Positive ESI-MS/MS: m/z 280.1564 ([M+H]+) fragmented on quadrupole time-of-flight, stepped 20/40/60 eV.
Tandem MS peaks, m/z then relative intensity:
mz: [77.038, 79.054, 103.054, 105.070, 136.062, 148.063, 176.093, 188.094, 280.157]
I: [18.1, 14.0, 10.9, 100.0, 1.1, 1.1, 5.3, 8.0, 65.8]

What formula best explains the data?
C16H17N5
Key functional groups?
aniline nitrogen, benzene ring, imidazole, pyrimidine
Output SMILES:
Cc1ccccc1CNc1ncnc2c1ncn2C1CC1
